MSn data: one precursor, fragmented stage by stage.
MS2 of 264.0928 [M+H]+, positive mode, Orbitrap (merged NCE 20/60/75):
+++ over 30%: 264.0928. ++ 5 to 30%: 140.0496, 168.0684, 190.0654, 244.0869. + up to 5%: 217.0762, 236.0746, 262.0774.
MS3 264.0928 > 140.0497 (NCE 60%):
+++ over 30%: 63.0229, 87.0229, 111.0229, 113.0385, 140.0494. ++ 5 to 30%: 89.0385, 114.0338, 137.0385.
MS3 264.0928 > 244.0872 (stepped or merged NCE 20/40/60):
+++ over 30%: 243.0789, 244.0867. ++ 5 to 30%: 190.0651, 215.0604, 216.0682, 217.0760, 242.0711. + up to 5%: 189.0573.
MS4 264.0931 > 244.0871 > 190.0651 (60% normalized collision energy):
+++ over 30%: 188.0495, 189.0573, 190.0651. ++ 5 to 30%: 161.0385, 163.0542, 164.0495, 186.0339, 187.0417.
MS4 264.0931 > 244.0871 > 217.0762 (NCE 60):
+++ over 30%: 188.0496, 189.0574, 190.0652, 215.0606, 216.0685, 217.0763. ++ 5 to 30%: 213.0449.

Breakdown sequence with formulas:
C16H11FN3+ -(FH)-> C16H10N3+ -(C2H2N2)-> C14H8N+
C16H11FN3+ -(FH)-> C16H10N3+ -(CHN)-> C15H9N2+
- what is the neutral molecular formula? C16H10FN3
- Annotated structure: [nH]1c2cc(-c3ccc(F)nc3)ccc2c2cnccc12
